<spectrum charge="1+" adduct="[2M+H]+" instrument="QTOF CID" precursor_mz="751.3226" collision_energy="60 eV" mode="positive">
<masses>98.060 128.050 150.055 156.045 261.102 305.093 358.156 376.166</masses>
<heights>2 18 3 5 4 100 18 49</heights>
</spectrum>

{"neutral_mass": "375.1583", "fragments": "376.166 C22H22N3O3+, 358.156 C22H20N3O2+, 305.093 C18H13N2O3+, 261.102 C17H13N2O+, 156.045 C10H6NO+, 128.050 C9H6N+", "formula": "C22H21N3O3", "groups": "amide, methoxy, benzene ring, pyridine, pyrrolidine", "smiles": "c1c(C(=O)N2CCCC2)ccc(OC)c1NC(=O)c1ccc2ccccc2n1"}
